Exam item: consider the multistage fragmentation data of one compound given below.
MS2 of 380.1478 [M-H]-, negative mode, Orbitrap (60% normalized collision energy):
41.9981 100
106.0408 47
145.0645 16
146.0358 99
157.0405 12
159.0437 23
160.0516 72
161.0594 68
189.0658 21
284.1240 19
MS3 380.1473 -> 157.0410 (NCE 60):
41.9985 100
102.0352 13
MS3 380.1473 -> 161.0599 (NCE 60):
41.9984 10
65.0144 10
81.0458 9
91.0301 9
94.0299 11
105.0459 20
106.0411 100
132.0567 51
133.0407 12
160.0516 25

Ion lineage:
C18H18N7O3- -(C9H13N5O2)-> C9H5N2O-
formula	C18H19N7O3
smiles	COc1ccc(NC(=O)NCc2cccc(C(N)=O)c2)cc1-n1nnnc1C
